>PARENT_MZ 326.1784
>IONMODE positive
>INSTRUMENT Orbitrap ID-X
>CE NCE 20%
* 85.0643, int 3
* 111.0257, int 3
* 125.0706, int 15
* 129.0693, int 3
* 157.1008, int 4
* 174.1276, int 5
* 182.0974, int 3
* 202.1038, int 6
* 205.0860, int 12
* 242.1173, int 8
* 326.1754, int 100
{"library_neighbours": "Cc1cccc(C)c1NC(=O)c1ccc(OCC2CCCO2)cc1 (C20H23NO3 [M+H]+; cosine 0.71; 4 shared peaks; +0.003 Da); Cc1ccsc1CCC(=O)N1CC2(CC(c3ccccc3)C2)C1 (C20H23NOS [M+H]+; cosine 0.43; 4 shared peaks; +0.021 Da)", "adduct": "[M+H]+", "formula": "C17H27NO3S", "fragments": "157.1008 C12H13+", "smiles": "CCCCOc1ccc(S(=O)(=O)N2CCCC2)cc1C(C)C"}
